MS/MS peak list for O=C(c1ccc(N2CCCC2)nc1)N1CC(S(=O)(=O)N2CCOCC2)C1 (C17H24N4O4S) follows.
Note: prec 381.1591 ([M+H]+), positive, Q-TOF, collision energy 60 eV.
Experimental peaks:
- 120.071 : 15 = C4H12N2S+
- 147.093 : 33 = C9H11N2+
- 148.101 : 100 = C9H12N2+
- 162.067 : 15 = C8H8N3O+
- 174.068 : 22 = C9H8N3O+
- 204.114 : 18 = C11H14N3O+
- 214.099 : 16 = C12H12N3O+
- 216.114 : 62 = C12H14N3O+
CCS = 198.7
